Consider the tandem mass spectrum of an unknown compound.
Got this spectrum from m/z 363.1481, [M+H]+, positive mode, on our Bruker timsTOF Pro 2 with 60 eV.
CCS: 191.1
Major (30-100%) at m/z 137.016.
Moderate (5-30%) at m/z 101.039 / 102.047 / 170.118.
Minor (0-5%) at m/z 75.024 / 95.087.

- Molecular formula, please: C19H23ClN2O3
- Inferred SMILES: Cc1nc(CN2C(C)CCC(C(=O)O)C2C)oc1-c1ccc(Cl)cc1
